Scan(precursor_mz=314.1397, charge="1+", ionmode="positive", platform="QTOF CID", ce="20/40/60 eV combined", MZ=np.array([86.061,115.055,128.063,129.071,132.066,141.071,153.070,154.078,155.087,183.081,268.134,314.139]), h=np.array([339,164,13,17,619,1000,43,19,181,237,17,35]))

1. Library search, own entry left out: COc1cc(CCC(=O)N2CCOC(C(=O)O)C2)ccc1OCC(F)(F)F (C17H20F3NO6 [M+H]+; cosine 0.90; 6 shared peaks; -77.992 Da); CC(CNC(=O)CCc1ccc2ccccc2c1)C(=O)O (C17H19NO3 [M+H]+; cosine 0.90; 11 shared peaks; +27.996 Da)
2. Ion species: [M+H]+
3. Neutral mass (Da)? 313.1314
4. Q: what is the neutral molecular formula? C18H19NO4
5. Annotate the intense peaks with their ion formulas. 183.081 C13H11O+; 155.087 C12H11+; 153.070 C12H9+; 141.071 C11H9+; 132.066 C5H10NO3+; 86.061 C4H8NO+
6. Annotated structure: O=C(O)C1COCCN1C(=O)CCc1ccc2ccccc2c1
